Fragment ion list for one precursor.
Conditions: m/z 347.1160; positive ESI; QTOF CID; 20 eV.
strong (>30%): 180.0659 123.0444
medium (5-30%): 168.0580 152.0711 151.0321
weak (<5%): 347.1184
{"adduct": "[M+H]+", "formula": "C18H19ClN2O3", "smiles": "Cc1cc(C(=O)NCC(=O)NC2(c3ccc(Cl)cc3)CC2)c(C)o1"}
